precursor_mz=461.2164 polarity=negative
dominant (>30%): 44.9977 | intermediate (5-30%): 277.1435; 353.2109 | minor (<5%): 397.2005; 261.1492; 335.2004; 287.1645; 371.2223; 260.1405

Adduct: [M+HCOO]-
Candidate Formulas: C19H39Cl2FN2S (-3.1 ppm), C24H32O6 (-4.1 ppm), C15H34FN4O6P (-4.3 ppm); 51 CHNOPSFCl formulas within 5 ppm
Formula: C24H32O6
Fragments: 353.2109 C23H29O3-; 277.1435 C16H21O4-
Np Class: Terpenoids > Steroids > Bufadienolides
Smiles: C1CC2CC(O)CCC2(C)C2C(=O)C(O)C3(C)C(c4ccc(=O)oc4)CCC3(O)C12
Reported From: Bufo gargarizans, Bufo bufo
Instrument: Orbitrap ID-X
Collision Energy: 60% (normalized)
